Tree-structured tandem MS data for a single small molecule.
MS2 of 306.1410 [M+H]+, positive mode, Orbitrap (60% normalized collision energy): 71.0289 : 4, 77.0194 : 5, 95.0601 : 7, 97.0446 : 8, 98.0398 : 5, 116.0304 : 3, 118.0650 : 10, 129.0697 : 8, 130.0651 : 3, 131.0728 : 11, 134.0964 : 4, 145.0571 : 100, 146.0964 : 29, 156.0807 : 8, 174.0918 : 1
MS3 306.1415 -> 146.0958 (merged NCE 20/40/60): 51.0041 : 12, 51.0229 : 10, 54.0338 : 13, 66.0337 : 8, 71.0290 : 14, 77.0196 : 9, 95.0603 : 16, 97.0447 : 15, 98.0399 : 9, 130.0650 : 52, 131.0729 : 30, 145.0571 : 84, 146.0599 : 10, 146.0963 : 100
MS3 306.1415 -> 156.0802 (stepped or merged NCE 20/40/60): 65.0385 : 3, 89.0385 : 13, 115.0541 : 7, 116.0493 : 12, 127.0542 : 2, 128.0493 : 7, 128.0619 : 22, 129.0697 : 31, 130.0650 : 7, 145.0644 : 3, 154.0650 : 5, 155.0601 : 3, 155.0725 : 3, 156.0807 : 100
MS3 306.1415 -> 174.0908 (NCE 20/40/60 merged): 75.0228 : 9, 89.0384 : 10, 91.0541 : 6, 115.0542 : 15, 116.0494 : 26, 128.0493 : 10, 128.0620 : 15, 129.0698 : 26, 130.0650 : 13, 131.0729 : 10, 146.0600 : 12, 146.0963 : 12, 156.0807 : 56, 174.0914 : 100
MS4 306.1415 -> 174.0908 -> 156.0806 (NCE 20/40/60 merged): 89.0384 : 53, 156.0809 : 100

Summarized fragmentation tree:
C16H18F2N3O+ -(C6H6F2N2O)-> C10H12N+
C16H18F2N3O+ -(C5H8F2N2O)-> C11H10N+
C16H18F2N3O+ -(C5H6F2N2)-> C11H12NO+ -(H2O)-> C11H10N+
Which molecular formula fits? C16H17F2N3O. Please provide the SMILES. Cc1cc(C(F)F)nn1CC(=O)N1c2ccccc2CC1C. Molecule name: 1-{[3-(difluoromethyl)-5-methyl-1H-pyrazol-1-yl]acetyl}-2-methylindoline.
